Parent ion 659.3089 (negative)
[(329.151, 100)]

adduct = [2M-H]-
formula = C18H22N2O4
instrument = Bruker timsTOF Pro 2
collision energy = 20 eV
ccs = 251.9
